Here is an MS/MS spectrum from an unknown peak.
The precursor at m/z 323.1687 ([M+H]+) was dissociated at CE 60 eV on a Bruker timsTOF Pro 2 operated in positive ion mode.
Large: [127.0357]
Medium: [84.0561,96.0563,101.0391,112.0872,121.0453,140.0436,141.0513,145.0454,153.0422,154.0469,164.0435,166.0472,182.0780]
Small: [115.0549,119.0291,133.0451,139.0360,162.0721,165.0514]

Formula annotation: C16H20F2N4O
SMILES: CCn1nnc(C)c1CN1CCOC(c2ccc(F)cc2F)C1
Name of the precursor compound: 2-(2,4-difluorophenyl)-4-[(1-ethyl-4-methyl-1H-1,2,3-triazol-5-yl)methyl]morpholine
